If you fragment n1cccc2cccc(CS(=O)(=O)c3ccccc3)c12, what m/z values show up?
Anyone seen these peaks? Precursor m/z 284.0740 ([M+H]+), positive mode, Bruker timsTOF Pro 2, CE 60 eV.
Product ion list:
<peaks>
89.039; 5
114.047; 3
115.055; 46
116.051; 20
140.050; 4
141.058; 44
142.066; 100
</peaks>
CCS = 160.4
